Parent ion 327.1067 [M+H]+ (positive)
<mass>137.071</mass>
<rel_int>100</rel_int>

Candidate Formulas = C14H13F3N4O2 (+1.1 ppm), C13H18ClF3N2O2 (-4.5 ppm), C9H16F2N6O3S (+6.6 ppm); 70 CHNOPSFCl formulas within 10 ppm
Formula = C14H13F3N4O2
Fragments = 137.071 C7H9N2O+
Smiles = O=C(NCc1cc2n(n1)CCCO2)c1ccc(C(F)(F)F)nc1
Name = N-({5H,6H,7H-pyrazolo[3,2-b][1,3]oxazin-2-yl}methyl)-6-(trifluoromethyl)pyridine-3-carboxamide
Instrument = Bruker timsTOF Pro 2
Collision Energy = 40 eV
Ccs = 176.7
